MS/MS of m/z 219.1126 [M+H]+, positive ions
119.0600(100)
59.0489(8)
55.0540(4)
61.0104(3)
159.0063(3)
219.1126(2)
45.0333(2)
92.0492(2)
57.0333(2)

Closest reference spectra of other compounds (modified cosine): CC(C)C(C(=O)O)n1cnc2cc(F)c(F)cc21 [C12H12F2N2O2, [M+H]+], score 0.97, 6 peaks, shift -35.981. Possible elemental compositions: C12H14N2O2 (-0.9 ppm), C7H15ClN6 (+3.0 ppm). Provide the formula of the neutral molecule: C12H14N2O2. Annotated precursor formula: C12H15N2O2+. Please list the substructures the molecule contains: carboxylic acid; benzene ring; imidazole. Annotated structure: CC(C)C(C(=O)O)n1cnc2ccccc21. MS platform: Orbitrap ID-X. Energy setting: NCE 45%.
